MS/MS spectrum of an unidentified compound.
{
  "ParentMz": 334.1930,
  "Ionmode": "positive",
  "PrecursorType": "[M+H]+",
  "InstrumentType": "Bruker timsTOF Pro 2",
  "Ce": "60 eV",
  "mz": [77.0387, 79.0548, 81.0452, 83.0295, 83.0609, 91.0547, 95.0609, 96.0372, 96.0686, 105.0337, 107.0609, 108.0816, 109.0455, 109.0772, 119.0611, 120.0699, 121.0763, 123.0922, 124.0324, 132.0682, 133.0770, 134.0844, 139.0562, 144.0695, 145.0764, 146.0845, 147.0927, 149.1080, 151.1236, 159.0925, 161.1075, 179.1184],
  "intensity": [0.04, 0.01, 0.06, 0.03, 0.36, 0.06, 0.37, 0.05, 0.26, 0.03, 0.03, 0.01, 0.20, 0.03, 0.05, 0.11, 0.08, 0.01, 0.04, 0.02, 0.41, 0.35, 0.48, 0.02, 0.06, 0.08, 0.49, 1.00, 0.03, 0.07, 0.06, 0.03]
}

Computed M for [M+H]+: 334.1930 - 1.0073 = 333.1857
Of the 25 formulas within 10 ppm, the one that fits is C18H24FN3O2 (+1.4 ppm, RDBE 8).
How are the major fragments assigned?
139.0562 C8H8FO+, loss of C10H17N3O
109.0455 C7H6F+, loss of C11H19N3O2; fluorobenzyl
96.0686 C5H8N2+, loss of C13H17FNO2
95.0609 C5H7N2+, loss of C13H18FNO2
83.0609 C4H7N2+, loss of C14H18FNO2
The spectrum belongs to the C18H24FN3O2 compound COc1cccc(CNC(c2nccn2C)C2CCOCC2)c1F.
